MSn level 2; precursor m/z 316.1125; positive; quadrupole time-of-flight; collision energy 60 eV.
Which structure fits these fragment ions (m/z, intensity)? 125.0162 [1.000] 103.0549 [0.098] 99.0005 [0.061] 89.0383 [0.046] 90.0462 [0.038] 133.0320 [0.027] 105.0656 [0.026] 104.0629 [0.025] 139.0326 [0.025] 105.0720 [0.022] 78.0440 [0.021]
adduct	[M+H]+
precursor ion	C15H23ClNO2S+
diagnostic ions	125.0162 = chlorobenzyl
formula	C15H22ClNO2S
smiles	CC(C)(CNC1CCCS(=O)(=O)C1)c1cccc(Cl)c1
